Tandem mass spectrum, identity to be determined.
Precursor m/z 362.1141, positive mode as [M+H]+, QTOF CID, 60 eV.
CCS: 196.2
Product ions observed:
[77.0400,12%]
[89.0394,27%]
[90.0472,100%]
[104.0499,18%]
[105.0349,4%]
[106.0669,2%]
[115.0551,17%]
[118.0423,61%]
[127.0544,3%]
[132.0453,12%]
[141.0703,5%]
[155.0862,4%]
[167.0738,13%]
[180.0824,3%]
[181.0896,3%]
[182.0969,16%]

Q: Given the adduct [M+H]+, what is the neutral mass? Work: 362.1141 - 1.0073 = 361.1068 Da.
Against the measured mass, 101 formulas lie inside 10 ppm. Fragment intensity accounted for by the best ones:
C13H15N9O2S -0.3 ppm, 100%
C20H15N3O4 +1.6 ppm, 100%
C17H16FN3O5 -1.6 ppm, 100%
Parsimony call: C20H15N3O4 (+1.6 ppm, RDBE 15) beats C13H15N9O2S, which covers the fragments equally but needs more heteroatom kinds.
Formulas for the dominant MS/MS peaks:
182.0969 C13H12N+, loss of C7H4N2O4
167.0738 C12H9N+, loss of C8H7N2O4
104.0499 C7H6N+, loss of C13H10N2O4
90.0472 C7H6+, loss of C13H10N3O4
89.0394 C7H5+, loss of C13H11N3O4
Fragment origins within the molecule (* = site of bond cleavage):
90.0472 *Cc1ccc(*)cc1
89.0394 *Cc1ccc(*)cc1
Spectrum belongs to 4-{[5-(furan-2-yl)-2-oxo-2,3-dihydro-1,3,4-oxadiazol-3-yl]methyl}-N-phenylbenzamide (C20H15N3O4); structure given as O=C(Nc1ccccc1)c1ccc(Cn2nc(-c3ccco3)oc2=O)cc1.
